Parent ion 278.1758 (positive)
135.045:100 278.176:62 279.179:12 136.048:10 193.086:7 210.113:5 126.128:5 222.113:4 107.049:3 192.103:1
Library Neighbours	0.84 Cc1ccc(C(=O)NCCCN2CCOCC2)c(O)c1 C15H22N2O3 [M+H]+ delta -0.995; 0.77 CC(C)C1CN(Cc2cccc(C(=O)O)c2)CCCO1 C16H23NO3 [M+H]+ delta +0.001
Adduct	[M+H]+
Formula	C16H23NO3
Smiles	O=C(c1cccc(OC)c1)N1CCCOC(C(C)C)C1
Instrument	Bruker timsTOF Pro 2
Collision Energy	20 eV
Ccs	164.3
